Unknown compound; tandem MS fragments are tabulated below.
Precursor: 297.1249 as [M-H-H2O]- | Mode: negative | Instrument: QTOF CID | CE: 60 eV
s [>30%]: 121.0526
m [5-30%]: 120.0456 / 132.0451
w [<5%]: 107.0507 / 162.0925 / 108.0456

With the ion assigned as [M-H-H2O]-, the free molecule has mass 297.1249 + 19.0178 = 316.1427.
Candidate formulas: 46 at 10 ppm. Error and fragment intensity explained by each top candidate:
C10H20N8O2S -0.8 ppm, 100%
C17H20N2O4 +1.4 ppm, 100%
C14H21FN2O5 -2.2 ppm, 100%
C12H21ClN6O2 +4.1 ppm, 100%
Candidate C17H20N2O4 preferred (+1.4 ppm, RDBE 9); candidates such as C10H20N8O2S achieve the same coverage only with more heteroatom kinds.
Consistent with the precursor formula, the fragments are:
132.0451 C8H6NO-, loss of C9H11NO2
121.0526 C7H7NO-, loss of C10H10NO2
120.0456 C7H6NO-, loss of C10H11NO2
107.0507 C7H7O-, loss of C10H10N2O2
Formula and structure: C17H20N2O4; CC(C)Oc1cncc(C(=O)N2CCOC(c3ccco3)C2)c1
